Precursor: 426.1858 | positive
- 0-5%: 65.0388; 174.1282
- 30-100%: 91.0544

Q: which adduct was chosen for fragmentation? [M+H]+
What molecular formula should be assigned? C23H27N3O3S
Determine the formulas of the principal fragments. 174.1282 C12H16N+; 91.0544 C7H7+
Any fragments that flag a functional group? 91.0544 = benzyl/tropylium
Can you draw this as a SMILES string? Cc1nc(-c2ccc(S(=O)(=O)N(C)C3CCN(Cc4ccccc4)CC3)cc2)co1
MS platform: Bruker timsTOF Pro 2
CE: 60 eV
Collision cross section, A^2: 205.3
